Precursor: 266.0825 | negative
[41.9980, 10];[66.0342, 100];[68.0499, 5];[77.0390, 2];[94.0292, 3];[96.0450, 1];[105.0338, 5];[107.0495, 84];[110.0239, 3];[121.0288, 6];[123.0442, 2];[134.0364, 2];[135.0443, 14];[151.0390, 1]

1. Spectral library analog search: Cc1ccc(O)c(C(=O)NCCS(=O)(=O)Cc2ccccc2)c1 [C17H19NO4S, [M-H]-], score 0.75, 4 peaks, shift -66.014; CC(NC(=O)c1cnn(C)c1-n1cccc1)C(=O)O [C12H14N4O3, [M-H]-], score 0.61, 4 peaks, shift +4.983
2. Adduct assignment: [M-H]-
3. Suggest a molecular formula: C13H14FNO4
4. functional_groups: carboxylic acid, carbamate, benzene ring, pyrrolidine
5. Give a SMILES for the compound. O=C(O)C1CC(F)CN1C(=O)OCc1ccccc1
6. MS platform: Orbitrap ID-X
7. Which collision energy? NCE 60
